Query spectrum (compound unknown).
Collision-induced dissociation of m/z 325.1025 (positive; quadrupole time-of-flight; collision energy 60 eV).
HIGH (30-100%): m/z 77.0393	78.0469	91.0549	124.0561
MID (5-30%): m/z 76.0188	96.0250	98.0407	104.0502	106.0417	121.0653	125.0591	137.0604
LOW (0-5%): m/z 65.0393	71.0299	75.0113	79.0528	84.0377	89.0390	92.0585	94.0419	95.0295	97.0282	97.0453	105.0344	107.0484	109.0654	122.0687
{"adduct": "[M+H]+", "neutral_mass": "324.0944", "precursor_ion": "C15H18FN2O3S+", "fragments": "124.0561 C7H7FN+, 121.0653 C8H9O+, 98.0407 C5H5FN+, 96.0250 C5H3FN+, 78.0469 C6H6+", "formula": "C15H17FN2O3S", "rdbe": "8", "groups": "methoxy; sulfonamide; benzene ring; pyridine; aryl fluoride", "name": "N-[1-(3-fluoropyridin-2-yl)ethyl]-4-methoxy-2-methylbenzene-1-sulfonamide", "smiles": "COc1ccc(S(=O)(=O)NC(C)c2ncccc2F)c(C)c1"}
